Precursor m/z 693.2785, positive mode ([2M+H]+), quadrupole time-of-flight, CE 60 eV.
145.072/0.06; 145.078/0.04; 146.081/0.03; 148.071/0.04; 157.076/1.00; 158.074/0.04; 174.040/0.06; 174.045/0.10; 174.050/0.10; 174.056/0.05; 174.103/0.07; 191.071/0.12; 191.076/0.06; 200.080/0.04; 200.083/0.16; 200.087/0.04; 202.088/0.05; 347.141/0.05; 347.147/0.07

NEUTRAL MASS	346.1354
FORMULA	C16H16F2N6O
FRAGMENTS	174.103 C10H12N3+; 157.076 C10H9N2+
SMILES	O=C(NCc1ncc(-c2ccccc2)[nH]1)Nc1ccn(CC(F)F)n1
